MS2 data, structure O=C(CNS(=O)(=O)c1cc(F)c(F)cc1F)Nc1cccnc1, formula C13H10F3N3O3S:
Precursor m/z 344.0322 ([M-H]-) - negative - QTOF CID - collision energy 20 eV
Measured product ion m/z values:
peaks <- data.frame(x = c(93.046, 131.012, 148.051, 176.983, 192.977, 194.973, 203.994, 205.059, 209.984, 260.065, 269.022, 296.032, 324.027, 344.033),
  i = c(2.1, 6.0, 4.0, 9.8, 2.3, 9.0, 3.2, 4.5, 3.7, 5.1, 14.3, 15.9, 18.1, 100.0),
  ann = c("C5H5N2-", "C6H2F3-", "C7H6N3O-", "C6H3F2O2S-", NA, "C6H2F3O2S-", "C7H4F2NO2S-", NA, "C6H3F3NO2S-", NA, "C8H8F3N2O3S-", NA, "C13H8F2N3O3S-", "C13H9F3N3O3S-"))
